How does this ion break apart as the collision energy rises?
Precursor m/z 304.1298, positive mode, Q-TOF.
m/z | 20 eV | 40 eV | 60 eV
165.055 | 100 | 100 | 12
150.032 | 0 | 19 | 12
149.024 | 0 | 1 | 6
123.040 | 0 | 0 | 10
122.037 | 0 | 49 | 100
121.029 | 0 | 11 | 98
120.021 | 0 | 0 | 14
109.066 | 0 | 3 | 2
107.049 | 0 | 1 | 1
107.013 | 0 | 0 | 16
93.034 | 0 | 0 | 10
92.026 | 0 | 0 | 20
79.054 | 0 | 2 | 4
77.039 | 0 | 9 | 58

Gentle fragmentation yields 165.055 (C9H9O3+) as the main ion, while stronger fragmentation makes 122.037 (C5H4N3O+) the main ion.
ADDUCT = [M+H]+
FORMULA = C15H17N3O4
SMILES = COc1cccc(C(=O)NCc2nc(C3CC3)no2)c1OC
NAME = N-[(3-cyclopropyl-1,2,4-oxadiazol-5-yl)methyl]-2,3-dimethoxybenzamide
